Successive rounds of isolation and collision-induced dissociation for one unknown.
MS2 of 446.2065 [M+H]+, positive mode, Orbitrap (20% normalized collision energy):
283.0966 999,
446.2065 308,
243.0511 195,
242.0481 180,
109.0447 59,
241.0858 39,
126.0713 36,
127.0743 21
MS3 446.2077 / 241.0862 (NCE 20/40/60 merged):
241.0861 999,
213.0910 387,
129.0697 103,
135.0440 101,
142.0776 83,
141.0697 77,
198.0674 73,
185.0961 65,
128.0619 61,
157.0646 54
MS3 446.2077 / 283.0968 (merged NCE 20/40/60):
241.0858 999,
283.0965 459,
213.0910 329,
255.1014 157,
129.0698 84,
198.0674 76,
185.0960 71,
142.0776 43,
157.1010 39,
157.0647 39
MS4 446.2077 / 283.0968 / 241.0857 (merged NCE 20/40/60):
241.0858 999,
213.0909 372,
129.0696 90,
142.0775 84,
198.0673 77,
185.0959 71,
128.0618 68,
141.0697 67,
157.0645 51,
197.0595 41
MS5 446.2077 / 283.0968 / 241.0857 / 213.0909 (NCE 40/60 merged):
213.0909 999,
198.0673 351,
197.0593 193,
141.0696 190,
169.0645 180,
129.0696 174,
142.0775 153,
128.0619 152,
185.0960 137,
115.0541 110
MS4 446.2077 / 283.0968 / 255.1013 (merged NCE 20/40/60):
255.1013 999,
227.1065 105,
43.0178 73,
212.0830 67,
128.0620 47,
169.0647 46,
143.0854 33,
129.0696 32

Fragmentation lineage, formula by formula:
C26H28N3O4+, minus C11H15N3O gives C15H13O3+
C26H28N3O4+, minus C9H13N3 gives C17H15O4+, minus C2H2O gives C15H13O3+, minus CO gives C14H13O2+
C26H28N3O4+, minus C9H13N3 gives C17H15O4+, minus CO gives C16H15O3+
1. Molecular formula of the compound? C26H27N3O4
2. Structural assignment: Cc1oc2cc3oc(=O)c(CCC(=O)N4CCN(c5ccccn5)CC4)c(C)c3cc2c1C
